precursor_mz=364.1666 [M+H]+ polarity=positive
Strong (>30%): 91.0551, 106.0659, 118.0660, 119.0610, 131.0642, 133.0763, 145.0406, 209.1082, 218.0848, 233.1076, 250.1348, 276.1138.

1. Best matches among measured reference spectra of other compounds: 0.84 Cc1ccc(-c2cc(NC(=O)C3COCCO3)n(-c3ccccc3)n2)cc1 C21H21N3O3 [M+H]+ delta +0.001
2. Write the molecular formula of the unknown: C21H21N3O3
3. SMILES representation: Cc1cccc(-c2cc(NC(=O)C3COCCO3)n(-c3ccccc3)n2)c1
4. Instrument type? Bruker timsTOF Pro 2
5. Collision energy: 60 eV
6. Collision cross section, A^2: 193.4
